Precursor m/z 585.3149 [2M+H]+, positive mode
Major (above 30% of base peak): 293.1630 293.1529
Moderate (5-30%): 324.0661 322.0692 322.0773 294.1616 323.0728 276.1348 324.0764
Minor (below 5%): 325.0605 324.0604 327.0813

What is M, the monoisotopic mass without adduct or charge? 292.1535
Give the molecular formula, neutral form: C14H20N4O3
Q: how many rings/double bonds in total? 7
Top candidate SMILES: C(N)(=O)c1cc(NC(=O)C2CCCC(N)C2)cnc1OC
MS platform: Bruker timsTOF Pro 2
Collision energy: 20 eV
Collision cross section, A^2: 235.6
